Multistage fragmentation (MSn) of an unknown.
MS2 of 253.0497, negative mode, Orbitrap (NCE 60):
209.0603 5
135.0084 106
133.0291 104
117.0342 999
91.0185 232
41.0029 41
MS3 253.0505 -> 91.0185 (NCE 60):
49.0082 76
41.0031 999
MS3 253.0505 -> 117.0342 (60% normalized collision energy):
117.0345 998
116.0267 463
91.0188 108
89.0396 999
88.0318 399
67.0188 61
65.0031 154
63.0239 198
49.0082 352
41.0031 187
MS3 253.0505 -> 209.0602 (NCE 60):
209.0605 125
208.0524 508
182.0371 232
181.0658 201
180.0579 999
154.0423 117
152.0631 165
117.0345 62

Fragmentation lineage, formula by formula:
C15H9O4- -(C9H6O3)-> C6H3O-
C15H9O4- -(C7H4O3)-> C8H5O-
C15H9O4- -(CO2)-> C14H9O2-
- Ion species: [M-H]-
- Molecular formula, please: C15H10O4
- State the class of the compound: Flavonoids / Flavones
- Substance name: 4',5-Dihydroxyflavone
- Translate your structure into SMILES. O=c1cc(-c2ccc(O)cc2)oc2cccc(O)c12
